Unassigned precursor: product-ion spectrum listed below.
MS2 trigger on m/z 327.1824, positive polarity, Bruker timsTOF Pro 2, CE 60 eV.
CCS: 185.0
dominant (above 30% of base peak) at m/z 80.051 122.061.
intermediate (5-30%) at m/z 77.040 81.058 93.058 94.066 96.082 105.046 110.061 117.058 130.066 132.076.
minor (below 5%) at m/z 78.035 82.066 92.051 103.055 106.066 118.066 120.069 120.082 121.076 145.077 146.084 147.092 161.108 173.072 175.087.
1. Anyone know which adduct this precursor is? [M+H]+
2. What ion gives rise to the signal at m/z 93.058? C6H7N+
3. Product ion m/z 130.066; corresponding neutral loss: C9H15N3O2
4. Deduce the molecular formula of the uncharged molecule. C18H22N4O2
5. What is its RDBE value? 10
6. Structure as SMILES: Cc1ccn(C)c1C(=O)NCC1CC(=O)N(C)C1c1ccncc1
